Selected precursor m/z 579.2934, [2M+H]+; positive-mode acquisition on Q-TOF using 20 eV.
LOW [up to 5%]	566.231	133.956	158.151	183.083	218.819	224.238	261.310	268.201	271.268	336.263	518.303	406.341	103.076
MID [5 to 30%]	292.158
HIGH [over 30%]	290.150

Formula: C15H19N3O3
Fragments: 290.150 C15H20N3O3+
Smiles: C1(=O)NCCCc2occ(C(=O)N3CC4CCC4(N)C3)c21
Name: rac-3-[(1R,5S)-1-amino-3-azabicyclo[3.2.0]heptane-3-carbonyl]-4H,5H,6H,7H,8H-furo[3,2-c]azepin-4-one
